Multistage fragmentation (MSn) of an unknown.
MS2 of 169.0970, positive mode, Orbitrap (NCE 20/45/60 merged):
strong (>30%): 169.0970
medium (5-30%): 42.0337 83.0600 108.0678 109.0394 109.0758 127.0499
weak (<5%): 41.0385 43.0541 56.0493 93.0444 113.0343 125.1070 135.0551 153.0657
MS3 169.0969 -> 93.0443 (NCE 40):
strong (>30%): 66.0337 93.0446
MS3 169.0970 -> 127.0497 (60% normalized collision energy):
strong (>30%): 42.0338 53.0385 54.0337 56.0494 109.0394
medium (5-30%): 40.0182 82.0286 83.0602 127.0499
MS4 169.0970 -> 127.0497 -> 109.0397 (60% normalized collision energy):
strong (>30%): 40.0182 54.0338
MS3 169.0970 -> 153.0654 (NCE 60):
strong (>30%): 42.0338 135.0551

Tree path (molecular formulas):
C8H13N2O2+ -(C3H8O2)-> C5H5N2+
C8H13N2O2+ -(C3H6)-> C5H7N2O2+ -(H2O)-> C5H5N2O+
C8H13N2O2+ -(CH4)-> C7H9N2O2+
Adduct: [M+H]+
Formula: C8H12N2O2
Smiles: Cc1[nH]nc(C(C)C)c1C(=O)O
